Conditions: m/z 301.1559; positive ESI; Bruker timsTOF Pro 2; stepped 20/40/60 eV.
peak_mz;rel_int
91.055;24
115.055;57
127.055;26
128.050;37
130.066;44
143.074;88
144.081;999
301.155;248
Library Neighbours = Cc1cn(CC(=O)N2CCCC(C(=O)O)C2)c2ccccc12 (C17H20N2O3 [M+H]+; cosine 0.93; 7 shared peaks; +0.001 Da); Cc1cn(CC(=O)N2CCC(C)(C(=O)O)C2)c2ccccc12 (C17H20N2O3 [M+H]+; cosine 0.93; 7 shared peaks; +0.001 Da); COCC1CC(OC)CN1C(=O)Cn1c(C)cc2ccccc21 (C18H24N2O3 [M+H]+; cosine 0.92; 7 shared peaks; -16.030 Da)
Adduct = [M+H]+
Formula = C17H20N2O3
Fragments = 144.081 C10H10N+, 143.074 C10H9N+, 115.055 C9H7+
Diagnostic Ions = 130.066 = indolylmethyl (quinolinium)
Smiles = Cc1cn(CC(=O)N2CCC(C(=O)O)CC2)c2ccccc12
